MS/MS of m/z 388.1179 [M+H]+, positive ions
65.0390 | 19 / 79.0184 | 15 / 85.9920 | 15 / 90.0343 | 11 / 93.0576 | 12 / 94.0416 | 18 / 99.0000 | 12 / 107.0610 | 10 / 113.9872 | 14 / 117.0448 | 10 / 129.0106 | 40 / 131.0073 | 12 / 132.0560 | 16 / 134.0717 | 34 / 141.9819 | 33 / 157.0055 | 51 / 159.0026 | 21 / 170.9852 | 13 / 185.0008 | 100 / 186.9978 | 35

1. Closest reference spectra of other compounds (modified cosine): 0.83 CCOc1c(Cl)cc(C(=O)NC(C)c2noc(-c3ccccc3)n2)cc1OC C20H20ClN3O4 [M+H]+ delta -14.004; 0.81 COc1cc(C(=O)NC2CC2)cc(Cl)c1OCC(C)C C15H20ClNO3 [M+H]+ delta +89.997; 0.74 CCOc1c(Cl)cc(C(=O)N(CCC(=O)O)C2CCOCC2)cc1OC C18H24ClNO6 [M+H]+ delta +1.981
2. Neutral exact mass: 387.1098
3. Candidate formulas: C18H18ClN5O3 (+2.1 ppm), C15H25Cl2F2N3S (-2.1 ppm), C24H13N5O (-3.6 ppm), C13H18FN7O4S (-4.9 ppm), C12H22F5NO5S (-8.4 ppm); 132 CHNOPSFCl formulas within 10 ppm
4. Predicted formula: C18H18ClN5O3
5. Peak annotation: 185.0008 C8H6ClO3+, 157.0055 C7H6ClO2+, 129.0106 C6H6ClO+, 93.0576 C6H7N+, 90.0343 C6H4N+
6. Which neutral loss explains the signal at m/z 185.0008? C10H13N5
7. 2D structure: c1(OC(C)C)c(Cl)cc(C(=O)Nc2cccc(-n3cnnn3)c2)cc1OC
8. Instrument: Bruker timsTOF Pro 2
9. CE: 60 eV
10. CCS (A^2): 201.9
